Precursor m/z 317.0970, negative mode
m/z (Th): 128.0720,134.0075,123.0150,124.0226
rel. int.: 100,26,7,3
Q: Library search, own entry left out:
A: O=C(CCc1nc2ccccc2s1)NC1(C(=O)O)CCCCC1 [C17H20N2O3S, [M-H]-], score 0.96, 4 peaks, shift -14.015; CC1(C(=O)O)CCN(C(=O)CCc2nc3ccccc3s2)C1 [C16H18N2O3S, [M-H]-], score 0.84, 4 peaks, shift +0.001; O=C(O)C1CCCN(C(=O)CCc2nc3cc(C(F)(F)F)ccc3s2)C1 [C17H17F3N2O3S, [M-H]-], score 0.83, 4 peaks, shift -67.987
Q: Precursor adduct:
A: [M-H]-
Q: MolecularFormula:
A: C16H18N2O3S
Q: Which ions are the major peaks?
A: 134.0075 C7H4NS-; 128.0720 C6H10NO2-
Q: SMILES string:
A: O=C(CCc1nc2ccccc2s1)NC1(C(=O)O)CCCC1
Q: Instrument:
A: Bruker timsTOF Pro 2
Q: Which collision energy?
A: 40 eV
Q: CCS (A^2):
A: 184.8
